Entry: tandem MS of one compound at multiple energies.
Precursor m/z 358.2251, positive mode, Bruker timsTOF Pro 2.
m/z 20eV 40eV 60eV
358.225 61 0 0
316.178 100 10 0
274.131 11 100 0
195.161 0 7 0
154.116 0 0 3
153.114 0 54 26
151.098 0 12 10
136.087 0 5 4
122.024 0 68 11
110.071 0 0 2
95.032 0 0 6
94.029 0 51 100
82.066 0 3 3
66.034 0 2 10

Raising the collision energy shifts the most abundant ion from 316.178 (C16H22N5O2+) to 94.029 (C5H4NO+).
- Which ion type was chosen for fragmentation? [M+H]+
- Peak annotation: 316.178 C16H22N5O2+; 274.131 C13H16N5O2+; 153.114 C7H13N4+; 151.098 C7H11N4+; 122.024 C6H4NO2+; 94.029 C5H4NO+
- What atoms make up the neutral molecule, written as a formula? C19H27N5O2
- Which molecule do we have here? 2-{4-[4-(propan-2-yl)-4H-1,2,4-triazol-3-yl]piperidine-1-carbonyl}-6-(propan-2-yloxy)pyridine
- Molecular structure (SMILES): CC(C)Oc1cccc(C(=O)N2CCC(c3nncn3C(C)C)CC2)n1
